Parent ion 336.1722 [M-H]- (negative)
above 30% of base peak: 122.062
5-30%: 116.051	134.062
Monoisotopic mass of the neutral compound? 337.1790
Which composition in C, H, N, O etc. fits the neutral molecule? C20H23N3O2
Any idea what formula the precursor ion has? C20H22N3O2-
What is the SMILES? CCCn1cc(C(=O)NCc2c(C)cc(C)[nH]c2=O)c2ccccc21
Which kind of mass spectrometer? Bruker timsTOF Pro 2
Which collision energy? 60 eV
CCS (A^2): 191.5
